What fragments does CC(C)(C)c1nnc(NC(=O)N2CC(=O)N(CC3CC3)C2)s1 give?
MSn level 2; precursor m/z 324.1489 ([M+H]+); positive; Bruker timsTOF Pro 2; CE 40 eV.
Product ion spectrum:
#M/Z  abundance [%]  ion
84.081  6  C5H10N+
111.092  6  C6H11N2+
127.992  17  C3H2N3OS+
184.054  100  C7H10N3OS+
213.081  4  C8H13N4OS+
